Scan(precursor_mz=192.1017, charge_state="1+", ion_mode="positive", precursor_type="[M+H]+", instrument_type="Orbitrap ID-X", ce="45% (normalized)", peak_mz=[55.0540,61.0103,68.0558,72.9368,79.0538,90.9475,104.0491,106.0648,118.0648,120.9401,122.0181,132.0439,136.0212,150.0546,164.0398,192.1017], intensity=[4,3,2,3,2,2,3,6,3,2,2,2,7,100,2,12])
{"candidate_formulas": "C11H13NO2 (-1.1 ppm), C6H14ClN5 (+3.4 ppm)", "formula": "C11H13NO2", "fragments": "150.0546 C8H8NO2+; 106.0648 C7H8N+; 55.0540 C4H7+", "rdbe": "6", "smiles": "O=C(O)c1cccc(N2CCCC2)c1"}
